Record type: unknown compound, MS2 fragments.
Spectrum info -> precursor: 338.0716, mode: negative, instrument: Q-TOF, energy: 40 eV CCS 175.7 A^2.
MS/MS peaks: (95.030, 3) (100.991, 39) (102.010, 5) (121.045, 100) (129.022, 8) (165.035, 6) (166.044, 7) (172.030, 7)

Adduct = [M-H]-
Formula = C15H15ClFN3O3
Smiles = C(=O)(NC(CC(=O)O)c1ccc(F)cc1)c1c(Cl)cnn1CC
